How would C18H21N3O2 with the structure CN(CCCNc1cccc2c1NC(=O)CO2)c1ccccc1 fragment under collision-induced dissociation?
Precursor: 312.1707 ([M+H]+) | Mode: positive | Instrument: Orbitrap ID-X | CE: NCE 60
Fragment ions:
high (above 30% of base peak): 120.081 134.047
mid (5-30%): 80.049 135.055 149.071 177.066
low (below 5%): 95.049 103.054 105.057 118.065 121.076 131.060
